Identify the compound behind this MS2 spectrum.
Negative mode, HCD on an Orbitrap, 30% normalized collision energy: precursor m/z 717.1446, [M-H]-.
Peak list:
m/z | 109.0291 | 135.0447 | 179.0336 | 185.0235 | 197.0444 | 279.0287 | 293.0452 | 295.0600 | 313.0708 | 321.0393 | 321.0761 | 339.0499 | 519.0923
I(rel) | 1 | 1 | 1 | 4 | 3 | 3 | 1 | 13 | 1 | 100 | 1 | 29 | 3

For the [M-H]- case the neutral comes to 717.1446 + 1.0073 = 718.1519 Da.
Got 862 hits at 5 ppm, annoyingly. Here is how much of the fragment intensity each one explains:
C25H23F5N10O10 0.0 ppm, 100%
C30H39O14PS2 0.0 ppm, 100%
C33H22N10O10 -0.2 ppm, 100%
C36H30O16 -2.1 ppm, 100%
Parsimony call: C36H30O16 (-2.1 ppm, RDBE 22) beats C33H22N10O10, which covers the fragments equally but needs more heteroatom kinds.
MS2 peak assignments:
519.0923 C27H19O11-, loss of C9H10O5
339.0499 C18H11O7-, loss of C18H18O9
321.0393 C18H9O6-, loss of C18H20O10
295.0600 C17H11O5-, loss of C19H18O11
197.0444 C9H9O5-, loss of C27H20O11
185.0235 C11H5O3-, loss of C25H24O13
These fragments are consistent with Salvianolic acid E, C36H30O16 (O=C(C=Cc1ccc(O)c(O)c1C(=Cc1ccc(O)c(O)c1)C(=O)OC(Cc1ccc(O)c(O)c1)C(=O)O)OC(Cc1ccc(O)c(O)c1)C(=O)O).
Can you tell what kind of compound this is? Phenylpropanoids and polyketides / Stilbenes
Reported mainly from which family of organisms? Lamiaceae
